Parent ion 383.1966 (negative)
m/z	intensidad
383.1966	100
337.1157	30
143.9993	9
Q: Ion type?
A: [M+Cl]-
Q: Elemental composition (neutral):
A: C17H28N6O2
Q: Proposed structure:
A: C(NC(=O)N1CCn2cnnc2C1)C1(N2CCOCC2)CCCCC1
Q: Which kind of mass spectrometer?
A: Orbitrap ID-X
Q: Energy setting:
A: NCE 15/20/60 merged
